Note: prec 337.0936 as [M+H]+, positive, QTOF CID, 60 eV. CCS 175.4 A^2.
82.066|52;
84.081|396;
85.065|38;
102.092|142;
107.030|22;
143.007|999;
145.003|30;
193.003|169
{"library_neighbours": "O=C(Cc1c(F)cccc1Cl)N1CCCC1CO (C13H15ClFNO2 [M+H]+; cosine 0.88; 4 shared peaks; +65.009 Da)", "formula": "C14H16ClF3N2O2", "groups": "alcohol; urea; benzene ring; pyrrolidine; trifluoromethyl; aryl chloride", "smiles": "O=C(NC(c1ccc(Cl)cc1)C(F)(F)F)N1CCCC1CO"}
